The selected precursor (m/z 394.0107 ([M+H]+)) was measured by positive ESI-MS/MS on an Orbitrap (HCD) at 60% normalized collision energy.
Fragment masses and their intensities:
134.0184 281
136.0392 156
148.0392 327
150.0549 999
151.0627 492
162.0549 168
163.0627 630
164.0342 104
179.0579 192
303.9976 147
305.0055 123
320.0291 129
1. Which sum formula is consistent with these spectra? C17H16BrNO3S
2. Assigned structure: COc1ccc(N2C(=O)CSC2c2cccc(Br)c2)c(OC)c1
